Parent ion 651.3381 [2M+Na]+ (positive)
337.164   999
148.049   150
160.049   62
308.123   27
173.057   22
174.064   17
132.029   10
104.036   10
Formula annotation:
C17H22N4O2
Compound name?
1-(2-ethoxyphenyl)-4-(1-methyl-1H-imidazole-4-carbonyl)piperazine
Top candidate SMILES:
CCOc1ccccc1N1CCN(C(=O)c2cn(C)cn2)CC1
MS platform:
Bruker timsTOF Pro 2
Energy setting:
60 eV
CCS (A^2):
273.4
